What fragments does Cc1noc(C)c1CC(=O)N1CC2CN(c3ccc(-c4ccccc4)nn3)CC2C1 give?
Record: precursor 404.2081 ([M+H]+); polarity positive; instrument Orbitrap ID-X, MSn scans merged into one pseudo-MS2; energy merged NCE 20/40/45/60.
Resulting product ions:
peak_mz	Rel. Int.	Annotation
404.208	100	C23H26N5O2+
267.160	94	C16H19N4+
157.076	24	C10H9N2+
110.060	15	C6H8NO+
138.055	9	C7H8NO2+
68.049	9	C4H6N+
200.118	7	C12H14N3+
130.065	7
184.087	6	C11H10N3+
222.103	5	C14H12N3+
224.118	5	C14H14N3+
79.029	5	C4H3N2+
77.038	4	C6H5+
43.018	4	C2H3O+
82.065	4	C5H8N+
44.049	4	C2H6N+
